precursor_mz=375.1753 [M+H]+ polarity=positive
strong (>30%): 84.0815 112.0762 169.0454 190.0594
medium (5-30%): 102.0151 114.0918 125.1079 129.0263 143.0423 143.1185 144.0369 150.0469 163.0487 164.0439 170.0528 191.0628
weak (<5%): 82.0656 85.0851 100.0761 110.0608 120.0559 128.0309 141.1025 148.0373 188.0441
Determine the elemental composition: C15H21F3N6O2. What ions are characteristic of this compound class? 84.0815 = tetrahydropyridinium (piperidine type). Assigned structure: CNC(=O)C1CCCN(C(=O)NCCNc2nccc(C(F)(F)F)n2)C1. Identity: N3-methyl-N1-(2-{[4-(trifluoromethyl)pyrimidin-2-yl]amino}ethyl)piperidine-1,3-dicarboxamide. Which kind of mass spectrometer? Bruker timsTOF Pro 2. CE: 60 eV. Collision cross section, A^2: 182.0.
